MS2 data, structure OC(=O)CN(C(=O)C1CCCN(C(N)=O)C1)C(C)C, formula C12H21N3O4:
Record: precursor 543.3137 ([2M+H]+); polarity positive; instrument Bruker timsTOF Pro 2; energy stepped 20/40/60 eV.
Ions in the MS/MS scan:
**s [>30%]** 272.162 [C12H22N3O4+]
**m [5-30%]** 155.084	227.138 [C11H19N2O3+]
